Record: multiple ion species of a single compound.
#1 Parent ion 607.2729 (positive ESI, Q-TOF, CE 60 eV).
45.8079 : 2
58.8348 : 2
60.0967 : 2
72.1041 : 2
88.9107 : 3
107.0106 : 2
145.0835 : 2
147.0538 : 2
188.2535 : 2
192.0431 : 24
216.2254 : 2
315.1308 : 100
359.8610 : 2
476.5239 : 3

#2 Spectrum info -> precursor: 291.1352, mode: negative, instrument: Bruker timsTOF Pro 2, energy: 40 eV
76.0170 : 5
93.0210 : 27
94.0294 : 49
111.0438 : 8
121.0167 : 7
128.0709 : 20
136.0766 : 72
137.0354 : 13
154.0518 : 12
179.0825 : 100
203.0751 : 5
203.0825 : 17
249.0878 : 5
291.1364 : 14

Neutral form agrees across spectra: 292.1418 from 607.2729 as [2M+Na]+, 292.1425 from 291.1352 as [M-H]-.
1. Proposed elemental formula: C15H20N2O4
2. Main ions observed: from the [2M+Na]+ precursor, 315.1308 C15H20N2NaO4+, 192.0431 C11H7NNaO+
3. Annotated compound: rac-(1R,2S)-2-[6-(propan-2-yloxy)pyridine-3-amido]cyclopentane-1-carboxylic acid
4. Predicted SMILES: CC(C)Oc1ccc(C(=O)NC2CCCC2C(=O)O)cn1
